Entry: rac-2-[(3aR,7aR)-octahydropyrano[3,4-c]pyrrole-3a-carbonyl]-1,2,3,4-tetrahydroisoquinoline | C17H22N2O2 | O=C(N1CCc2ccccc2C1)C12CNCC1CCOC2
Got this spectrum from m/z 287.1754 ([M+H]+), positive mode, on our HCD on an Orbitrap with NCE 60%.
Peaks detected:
> 30 %: 134.096 [C9H12N+]; 126.091 [C7H12NO+]; 125.059 [C7H9O2+]; 97.065 [C6H9O+]; 82.065 [C5H8N+]; 79.054 [C6H7+]; 68.049 [C4H6N+]; 67.054 [C5H7+]. 5–30 %: 108.081 [C7H10N+]; 105.070 [C8H9+]; 96.080 [C6H10N+]; 95.049 [C6H7O+]; 94.065 [C6H8N+]; 93.057 [C6H7N+]; 81.070 [C6H9+]; 80.049 [C5H6N+]; 70.065 [C4H8N+]; 69.070 [C5H9+]; 44.049 [C2H6N+]; 43.018 [C2H3O+].
